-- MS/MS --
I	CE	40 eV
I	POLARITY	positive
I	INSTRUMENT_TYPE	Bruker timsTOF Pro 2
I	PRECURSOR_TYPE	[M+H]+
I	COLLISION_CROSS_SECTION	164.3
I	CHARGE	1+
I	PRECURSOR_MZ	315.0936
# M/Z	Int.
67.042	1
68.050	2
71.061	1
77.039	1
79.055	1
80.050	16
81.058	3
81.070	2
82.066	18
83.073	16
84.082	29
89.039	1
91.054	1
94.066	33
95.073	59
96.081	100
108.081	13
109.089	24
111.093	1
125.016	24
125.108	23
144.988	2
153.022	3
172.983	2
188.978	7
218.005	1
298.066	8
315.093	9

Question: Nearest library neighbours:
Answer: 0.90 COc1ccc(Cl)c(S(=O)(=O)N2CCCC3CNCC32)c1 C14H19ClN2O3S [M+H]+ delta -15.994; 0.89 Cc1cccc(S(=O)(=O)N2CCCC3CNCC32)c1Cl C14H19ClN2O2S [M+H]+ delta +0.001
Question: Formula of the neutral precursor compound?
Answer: C14H19ClN2O2S
Question: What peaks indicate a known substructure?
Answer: 84.082 = tetrahydropyridinium (piperidine type)
Question: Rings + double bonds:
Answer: 6
Question: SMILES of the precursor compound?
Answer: Cc1cccc(Cl)c1S(=O)(=O)N1CCCC2CNCC21
